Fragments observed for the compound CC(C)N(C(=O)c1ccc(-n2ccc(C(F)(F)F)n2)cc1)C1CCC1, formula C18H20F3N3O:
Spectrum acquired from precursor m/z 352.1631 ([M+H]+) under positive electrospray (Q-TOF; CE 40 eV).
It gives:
s, above 30% of base peak: 239.0440 [C11H6F3N2O+]
m, 5-30%: 211.0488 [C10H6F3N2+], 213.0644 [C10H8F3N2+], 238.0594 [C11H7F3N3+], 256.0704 [C11H9F3N3O+]
w, below 5%: 191.0429, 193.0581, 298.1176 [C14H15F3N3O+], 310.1172 [C15H15F3N3O+]
